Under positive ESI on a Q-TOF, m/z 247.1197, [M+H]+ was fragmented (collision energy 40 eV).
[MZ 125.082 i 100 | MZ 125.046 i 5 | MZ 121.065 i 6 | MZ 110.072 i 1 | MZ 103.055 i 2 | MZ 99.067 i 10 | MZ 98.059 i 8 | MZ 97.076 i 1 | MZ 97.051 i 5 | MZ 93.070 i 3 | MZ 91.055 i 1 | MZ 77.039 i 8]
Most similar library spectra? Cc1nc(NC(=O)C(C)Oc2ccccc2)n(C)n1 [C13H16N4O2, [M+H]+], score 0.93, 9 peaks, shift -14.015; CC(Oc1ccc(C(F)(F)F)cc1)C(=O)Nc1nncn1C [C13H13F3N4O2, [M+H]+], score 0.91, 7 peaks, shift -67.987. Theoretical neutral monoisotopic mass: 246.1117. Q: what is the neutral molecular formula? C12H14N4O2. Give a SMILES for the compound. CC(Oc1ccccc1)C(=O)Nc1nncn1C.
